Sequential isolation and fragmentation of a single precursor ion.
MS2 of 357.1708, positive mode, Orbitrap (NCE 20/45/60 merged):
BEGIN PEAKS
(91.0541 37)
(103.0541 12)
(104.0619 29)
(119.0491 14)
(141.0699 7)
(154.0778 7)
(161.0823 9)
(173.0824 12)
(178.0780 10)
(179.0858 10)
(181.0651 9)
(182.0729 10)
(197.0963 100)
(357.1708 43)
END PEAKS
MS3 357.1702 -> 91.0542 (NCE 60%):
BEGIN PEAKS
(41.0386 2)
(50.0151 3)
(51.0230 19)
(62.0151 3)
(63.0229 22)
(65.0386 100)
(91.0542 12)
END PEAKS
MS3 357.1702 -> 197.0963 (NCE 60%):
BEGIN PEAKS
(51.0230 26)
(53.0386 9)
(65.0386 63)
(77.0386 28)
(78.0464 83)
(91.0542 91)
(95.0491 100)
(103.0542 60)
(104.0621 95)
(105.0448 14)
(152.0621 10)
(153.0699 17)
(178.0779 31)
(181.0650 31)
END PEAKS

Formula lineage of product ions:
C22H21N4O+ -(C15H14N4O)-> C7H7+
C22H21N4O+ -(C8H8N4)-> C14H13O+
1. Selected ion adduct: [M+H]+
2. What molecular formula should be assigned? C22H20N4O
3. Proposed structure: Nc1ccc2ncnc(NCCc3ccc(Oc4ccccc4)cc3)c2c1
